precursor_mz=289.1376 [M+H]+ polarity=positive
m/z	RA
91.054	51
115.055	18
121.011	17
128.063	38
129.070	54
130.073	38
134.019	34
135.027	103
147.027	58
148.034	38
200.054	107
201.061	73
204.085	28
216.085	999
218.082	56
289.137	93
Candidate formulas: C11H23F2O4P (+0.4 ppm), C16H20N2OS (+2.4 ppm), C12H20N2O6 (-6.3 ppm), C8H16F4N6O (-6.4 ppm); 29 CHNOPSFCl formulas within 10 ppm
Formula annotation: C16H20N2OS
Top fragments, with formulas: 216.085 C13H14NS+, 201.061 C12H11NS+, 200.054 C12H10NS+
Candidate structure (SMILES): CCc1sc(CCN(C)C(C)=O)nc1-c1ccccc1
Compound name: N-[2-(5-ethyl-4-phenyl-1,3-thiazol-2-yl)ethyl]-N-methylacetamide
MS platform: Bruker timsTOF Pro 2
Energy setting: 20/40/60 eV combined
Collision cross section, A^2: 166.8
